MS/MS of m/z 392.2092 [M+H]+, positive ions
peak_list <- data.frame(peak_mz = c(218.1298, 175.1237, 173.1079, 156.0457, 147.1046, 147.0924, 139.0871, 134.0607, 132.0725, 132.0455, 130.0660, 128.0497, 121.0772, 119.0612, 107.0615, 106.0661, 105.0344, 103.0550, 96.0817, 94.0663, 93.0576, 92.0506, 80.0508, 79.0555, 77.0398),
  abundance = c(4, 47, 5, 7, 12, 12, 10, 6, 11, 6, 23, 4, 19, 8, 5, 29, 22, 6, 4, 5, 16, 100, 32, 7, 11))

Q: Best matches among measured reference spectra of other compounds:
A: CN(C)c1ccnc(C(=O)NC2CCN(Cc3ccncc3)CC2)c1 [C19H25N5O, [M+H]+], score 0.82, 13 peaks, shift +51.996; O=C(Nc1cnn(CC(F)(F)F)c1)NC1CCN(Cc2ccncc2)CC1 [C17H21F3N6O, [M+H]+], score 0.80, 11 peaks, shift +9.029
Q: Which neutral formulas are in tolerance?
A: C17H28F3N5S (+0.4 ppm), C11H28ClF2N9O2 (-0.8 ppm), C22H25N5O2 (+2.8 ppm), C10H31FN9O2PS (-6.1 ppm); 63 CHNOPSFCl formulas within 10 ppm
Q: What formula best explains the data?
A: C22H25N5O2
Q: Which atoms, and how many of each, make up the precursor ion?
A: C22H26N5O2+
Q: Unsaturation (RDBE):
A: 13
Q: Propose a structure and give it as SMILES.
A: Cc1noc(-c2ccccc2)c1NC(=O)NC1CCN(Cc2ccncc2)CC1
Q: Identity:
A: 3-(3-methyl-5-phenyl-1,2-oxazol-4-yl)-1-{1-[(pyridin-4-yl)methyl]piperidin-4-yl}urea
Q: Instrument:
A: Bruker timsTOF Pro 2
Q: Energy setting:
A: 60 eV
Q: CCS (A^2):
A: 195.2
